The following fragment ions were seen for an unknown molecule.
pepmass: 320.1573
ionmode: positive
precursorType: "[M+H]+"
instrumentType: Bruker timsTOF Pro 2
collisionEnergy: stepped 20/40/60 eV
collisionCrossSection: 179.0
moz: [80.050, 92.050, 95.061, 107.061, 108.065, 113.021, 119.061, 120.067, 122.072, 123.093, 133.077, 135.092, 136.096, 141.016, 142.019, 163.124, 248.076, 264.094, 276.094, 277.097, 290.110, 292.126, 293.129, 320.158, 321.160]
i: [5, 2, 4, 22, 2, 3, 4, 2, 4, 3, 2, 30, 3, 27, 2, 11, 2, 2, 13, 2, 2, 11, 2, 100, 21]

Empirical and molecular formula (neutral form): C17H19F2N3O
Structure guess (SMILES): c1c(F)ccc(C(=O)NCc2ccc(N(CC)CC)nc2)c1F
